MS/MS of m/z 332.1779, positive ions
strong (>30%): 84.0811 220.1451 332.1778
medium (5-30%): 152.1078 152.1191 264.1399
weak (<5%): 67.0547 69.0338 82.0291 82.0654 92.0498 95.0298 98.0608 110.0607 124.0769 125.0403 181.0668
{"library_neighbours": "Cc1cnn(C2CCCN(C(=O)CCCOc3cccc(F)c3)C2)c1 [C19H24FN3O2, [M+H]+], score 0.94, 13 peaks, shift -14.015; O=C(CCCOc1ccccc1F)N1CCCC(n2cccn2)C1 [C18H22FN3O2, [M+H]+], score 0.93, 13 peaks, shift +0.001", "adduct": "[M+H]+", "neutral_mass": "331.1696", "formula": "C18H22FN3O2", "fragments": "264.1399 C15H19FNO2+; 84.0811 C5H10N+; 69.0338 C4H5O+", "diagnostic_ions": "84.0811 = tetrahydropyridinium (piperidine type)", "groups": "amide; benzene ring; piperidine; pyrazole; aryl fluoride", "smiles": "C1CCN(C(=O)CCCOc2cccc(F)c2)CC1n1cccn1", "instrument": "Bruker timsTOF Pro 2", "collision_energy": "20/40/60 eV combined", "ccs": "169.3"}
